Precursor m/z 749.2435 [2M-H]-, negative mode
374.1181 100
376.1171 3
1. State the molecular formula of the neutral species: C18H21N3O4S
2. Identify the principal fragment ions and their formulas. 374.1181 C18H20N3O4S-
3. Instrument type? Bruker timsTOF Pro 2
4. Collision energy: 20 eV
5. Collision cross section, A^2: 262.8
